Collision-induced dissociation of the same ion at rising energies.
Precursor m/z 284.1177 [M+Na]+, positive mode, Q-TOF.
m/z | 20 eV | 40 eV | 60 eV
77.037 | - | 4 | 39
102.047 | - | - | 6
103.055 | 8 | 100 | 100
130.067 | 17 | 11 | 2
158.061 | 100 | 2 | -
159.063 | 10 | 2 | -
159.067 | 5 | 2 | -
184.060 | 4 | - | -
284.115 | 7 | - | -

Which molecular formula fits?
C14H16FN3O
Which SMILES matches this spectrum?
Cc1cc(C)n(CC(=O)NCc2ccc(F)cc2)n1
Proper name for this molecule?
2-(3,5-dimethyl-1H-pyrazol-1-yl)-N-[(4-fluorophenyl)methyl]acetamide
